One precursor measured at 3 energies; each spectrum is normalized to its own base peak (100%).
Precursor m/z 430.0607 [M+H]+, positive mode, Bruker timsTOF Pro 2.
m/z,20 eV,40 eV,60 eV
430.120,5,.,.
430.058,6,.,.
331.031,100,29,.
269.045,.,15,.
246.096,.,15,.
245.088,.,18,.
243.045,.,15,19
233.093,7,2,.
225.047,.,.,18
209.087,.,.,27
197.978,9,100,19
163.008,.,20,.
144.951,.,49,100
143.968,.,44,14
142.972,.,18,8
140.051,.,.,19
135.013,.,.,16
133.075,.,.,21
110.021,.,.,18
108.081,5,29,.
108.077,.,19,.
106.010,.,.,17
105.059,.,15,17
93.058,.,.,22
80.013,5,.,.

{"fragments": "331.031 C16H12ClN2O2S+, 197.978 C8H5ClNOS+, 133.075 C8H9N2+, 110.021 C3H3F3N+, 108.081 C7H10N+, 106.010 C3H2F2NO+", "formula": "C18H15ClF3N3O2S", "smiles": "Cc1ccc(C(=O)NCC(F)(F)F)cc1NCc1cnoc1-c1ccc(Cl)s1"}
